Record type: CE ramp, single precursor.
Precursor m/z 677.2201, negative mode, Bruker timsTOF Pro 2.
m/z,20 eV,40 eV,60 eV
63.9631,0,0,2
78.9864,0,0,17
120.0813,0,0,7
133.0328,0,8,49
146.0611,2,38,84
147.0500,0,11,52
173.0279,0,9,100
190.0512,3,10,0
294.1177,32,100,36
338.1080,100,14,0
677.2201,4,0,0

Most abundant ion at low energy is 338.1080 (C16H20NO5S-); at high energy it is 173.0279 (C7H9O3S-).
adduct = [2M-H]-
fragments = 338.1080 C16H20NO5S-; 294.1177 C15H20NO3S-; 190.0512 C10H8NO3-; 173.0279 C7H9O3S-; 147.0500 C6H11O2S-; 146.0611 C9H8NO-; 133.0328 C5H9O2S-; 78.9864 CH3O2S-
formula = C16H21NO5S
smiles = CC(C(=O)O)c1cccc(NC(=O)CS(=O)(=O)C2CCCC2)c1
name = 2-{3-[2-(cyclopentanesulfonyl)acetamido]phenyl}propanoic acid
